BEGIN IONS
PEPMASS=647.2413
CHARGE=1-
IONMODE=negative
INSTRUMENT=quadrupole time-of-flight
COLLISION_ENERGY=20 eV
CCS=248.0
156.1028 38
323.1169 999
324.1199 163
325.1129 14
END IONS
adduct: [2M-H]-
neutral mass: 324.1241
formula: C16H21ClN2O3
rdbe: 7
smiles: O=C(O)CCC1CCCCN1C(=O)NCc1cccc(Cl)c1
